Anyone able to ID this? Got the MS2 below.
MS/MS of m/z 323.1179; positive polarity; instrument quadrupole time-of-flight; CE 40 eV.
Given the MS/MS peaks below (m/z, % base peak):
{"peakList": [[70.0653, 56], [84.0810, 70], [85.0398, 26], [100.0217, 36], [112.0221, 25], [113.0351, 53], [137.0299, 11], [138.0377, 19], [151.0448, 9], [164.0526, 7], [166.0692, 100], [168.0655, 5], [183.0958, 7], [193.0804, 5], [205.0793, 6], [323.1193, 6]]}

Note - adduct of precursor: [M+H]+
neutral_monoisotopic_mass: 322.1100
Parent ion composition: C14H19N4O3S+
What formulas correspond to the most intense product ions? 166.0692 C9H12NS+; 138.0377 C7H8NS+; 113.0351 C4H5N2O2+; 112.0221 C5H6NS+; 100.0217 C4H6NS+; 85.0398 C3H5N2O+; 84.0810 C5H10N+; 70.0653 C4H8N+
Looking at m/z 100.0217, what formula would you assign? C4H6NS+
The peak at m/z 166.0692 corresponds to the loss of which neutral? C5H7N3O3
Telltale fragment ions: 84.0810 = tetrahydropyridinium (piperidine type)
MolecularFormula: C14H18N4O3S
Sum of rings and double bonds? 8
Q: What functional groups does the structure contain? amide; imide; urea; piperidine; thiazole
Assigned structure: Cc1csc(C2CCCCN2C(=O)CN2C(=O)CNC2=O)n1
Molecule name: 3-{2-[2-(4-methyl-1,3-thiazol-2-yl)piperidin-1-yl]-2-oxoethyl}imidazolidine-2,4-dione
